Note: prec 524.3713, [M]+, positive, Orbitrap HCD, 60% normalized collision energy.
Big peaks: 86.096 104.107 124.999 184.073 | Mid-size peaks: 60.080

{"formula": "C26H55NO7P+", "fragments": "184.073 C5H15NO4P+, 104.107 C5H14NO+, 86.096 C5H12N+", "diagnostic_ions": "184.073 = phosphocholine head group; 104.107 = choline; 60.080 = protonated trimethylamine", "class": "Glycerophospholipids", "name": "(7r)-4,7-Dihydroxy-N,N,N-Trimethyl-10-Oxo-3,5,9-Trioxa-4-Phosphaheptacosan-1-Aminium 4-Oxide", "smiles": "CCCCCCCCCCCCCCCCCC(=O)OCC(O)COP(=O)(O)OCC[N+](C)(C)C"}
